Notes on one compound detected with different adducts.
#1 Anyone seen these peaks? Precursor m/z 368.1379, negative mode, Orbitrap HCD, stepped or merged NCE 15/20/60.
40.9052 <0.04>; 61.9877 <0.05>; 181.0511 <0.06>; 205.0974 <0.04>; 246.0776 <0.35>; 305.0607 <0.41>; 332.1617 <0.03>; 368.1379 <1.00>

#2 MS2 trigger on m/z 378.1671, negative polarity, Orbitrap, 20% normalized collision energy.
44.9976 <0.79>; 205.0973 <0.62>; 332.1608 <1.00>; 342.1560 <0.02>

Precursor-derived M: 333.1685 from 368.1379 as [M+Cl]-, 333.1689 from 378.1671 as [M+HCOO]-.
formula: C17H23N3O4
fragments: from the [M+HCOO]- precursor, 332.1608 C17H22N3O4-, 205.0973 C11H13N2O2-, 44.9976 CHO2-
smiles: COC(=O)N1CCc2ccc(NC(=O)NC3CCOCC3)cc2C1
